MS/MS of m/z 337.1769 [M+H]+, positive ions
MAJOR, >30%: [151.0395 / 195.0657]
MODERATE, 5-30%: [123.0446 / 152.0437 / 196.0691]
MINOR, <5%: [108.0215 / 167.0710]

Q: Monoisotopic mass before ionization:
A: 336.1685
Q: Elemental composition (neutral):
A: C17H24N2O5
Q: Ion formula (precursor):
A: C17H25N2O5+
Q: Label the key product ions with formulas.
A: 195.0657 C10H11O4+; 167.0710 C9H11O3+; 151.0395 C8H7O3+; 123.0446 C7H7O2+
Q: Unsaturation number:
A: 7
Q: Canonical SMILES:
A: COc1ccc(C(=O)N2CCN3CCOCC3C2)cc1OCCO
Q: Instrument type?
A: Bruker timsTOF Pro 2
Q: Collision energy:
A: 40 eV
Q: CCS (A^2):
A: 183.6
